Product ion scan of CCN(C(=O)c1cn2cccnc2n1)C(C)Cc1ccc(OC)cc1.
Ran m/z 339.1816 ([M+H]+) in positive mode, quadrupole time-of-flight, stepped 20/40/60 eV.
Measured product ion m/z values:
77.040 | 3
91.055 | 16
118.041 | 2
121.066 | 100
134.073 | 3
145.052 | 4
146.036 | 18
149.097 | 93
173.083 | 2
191.093 | 23
339.183 | 5
Collision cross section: 176.8
